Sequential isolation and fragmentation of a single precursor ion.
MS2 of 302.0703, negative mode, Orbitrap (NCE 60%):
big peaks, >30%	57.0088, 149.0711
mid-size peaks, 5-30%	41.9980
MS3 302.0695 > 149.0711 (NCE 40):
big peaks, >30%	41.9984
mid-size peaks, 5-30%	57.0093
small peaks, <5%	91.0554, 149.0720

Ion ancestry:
C15H13ClN3O2- -(C7H4ClNO)-> C8H9N2O-
Question: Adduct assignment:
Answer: [M-H]-
Question: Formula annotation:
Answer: C15H14ClN3O2
Question: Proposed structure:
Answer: Cc1ccccc1C(=O)NNC(=O)Nc1ccc(Cl)cc1
